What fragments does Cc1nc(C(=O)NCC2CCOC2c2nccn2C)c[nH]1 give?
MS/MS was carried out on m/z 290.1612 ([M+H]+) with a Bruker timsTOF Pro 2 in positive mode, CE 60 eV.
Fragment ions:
109.040 <999> C5H5N2O+
107.061 <322> C6H7N2+
122.084 <234> C7H10N2+
133.076 <227> C8H9N2+
81.045 <219> C4H5N2+
121.076 <183> C7H9N2+
135.092 <177> C8H11N2+
123.092 <162> C7H11N2+
134.084 <114> C8H10N2+
120.069 <103> C7H8N2+
95.061 <100> C5H7N2+
119.061 <83> C7H7N2+
CCS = 168.2
